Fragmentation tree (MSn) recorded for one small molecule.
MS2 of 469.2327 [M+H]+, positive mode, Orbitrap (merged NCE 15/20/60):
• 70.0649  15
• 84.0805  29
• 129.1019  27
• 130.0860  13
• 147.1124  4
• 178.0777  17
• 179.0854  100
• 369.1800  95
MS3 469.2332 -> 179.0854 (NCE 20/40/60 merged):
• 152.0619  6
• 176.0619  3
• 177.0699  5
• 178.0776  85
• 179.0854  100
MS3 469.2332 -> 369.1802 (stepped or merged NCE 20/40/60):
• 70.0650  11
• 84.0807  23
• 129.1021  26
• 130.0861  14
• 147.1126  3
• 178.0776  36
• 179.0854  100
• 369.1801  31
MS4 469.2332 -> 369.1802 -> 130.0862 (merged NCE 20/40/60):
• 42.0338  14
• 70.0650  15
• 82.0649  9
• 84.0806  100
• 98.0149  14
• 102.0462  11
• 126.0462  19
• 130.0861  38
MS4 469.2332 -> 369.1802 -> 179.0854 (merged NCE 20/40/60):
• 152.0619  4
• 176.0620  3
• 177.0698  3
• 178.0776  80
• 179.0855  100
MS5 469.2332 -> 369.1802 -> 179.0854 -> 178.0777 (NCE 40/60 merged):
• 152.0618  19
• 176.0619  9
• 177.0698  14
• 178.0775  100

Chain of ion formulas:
C26H33N2O6+ -(C12H22N2O6)-> C14H11+
C26H33N2O6+ -(C5H8O2)-> C21H25N2O4+ -(C15H13NO2)-> C6H12NO2+
C26H33N2O6+ -(C5H8O2)-> C21H25N2O4+ -(C7H14N2O4)-> C14H11+ -(H)-> C14H10+
Formula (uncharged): C26H32N2O6. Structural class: Fluorenes. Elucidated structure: CN(C(=O)OCC1c2ccccc2-c2ccccc21)C(CCCNC(=O)OC(C)(C)C)C(=O)O. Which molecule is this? Fmoc-N-Me-Orn(Boc)-OH.
